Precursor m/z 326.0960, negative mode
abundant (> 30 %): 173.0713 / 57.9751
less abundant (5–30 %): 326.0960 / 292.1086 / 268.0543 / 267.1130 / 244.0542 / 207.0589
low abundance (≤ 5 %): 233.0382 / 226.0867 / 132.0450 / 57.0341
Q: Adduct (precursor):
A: [M-H]-
Q: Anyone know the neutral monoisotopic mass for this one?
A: 327.1041
Q: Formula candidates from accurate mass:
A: C15H19FNO4P (-0.9 ppm), C10H20ClFN5O2P (+1.7 ppm), C17H17N3O2S (-2.7 ppm), C8H16F2N7O3P (+3.8 ppm); 33 CHNOPSFCl formulas within 5 ppm
Q: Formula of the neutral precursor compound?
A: C17H17N3O2S
Q: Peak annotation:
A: 268.0543 C14H10N3OS-, 173.0713 C10H9N2O-, 57.9751 CNS-
Q: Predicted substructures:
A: amide, benzene ring, furan
Q: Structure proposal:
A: CC1=C(C(=O)Nc2ccccc2)C(c2ccc(C)o2)NC(=S)N1
Q: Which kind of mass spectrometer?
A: Orbitrap ID-X
Q: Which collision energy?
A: NCE 20%
